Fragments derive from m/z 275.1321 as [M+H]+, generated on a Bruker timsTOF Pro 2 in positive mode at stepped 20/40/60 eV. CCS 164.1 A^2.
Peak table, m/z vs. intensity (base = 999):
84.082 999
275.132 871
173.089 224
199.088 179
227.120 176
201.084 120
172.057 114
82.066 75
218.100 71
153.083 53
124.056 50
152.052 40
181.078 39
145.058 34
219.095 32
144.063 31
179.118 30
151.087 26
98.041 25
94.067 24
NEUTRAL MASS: 274.1241
PRECURSOR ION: C11H17F2N4O2+
FRAGMENTS: 84.082 C5H10N+, 82.066 C5H8N+
DIAGNOSTIC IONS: 84.082 = tetrahydropyridinium (piperidine type)
FORMULA: C11H16F2N4O2
RDBE: 5
GROUPS: ester, secondary amine, piperidine
SMILES: CCOC(=O)c1nnn(C2CCNCC2)c1C(F)F
NAME: ethyl 5-(difluoromethyl)-1-(piperidin-4-yl)-1H-1,2,3-triazole-4-carboxylate
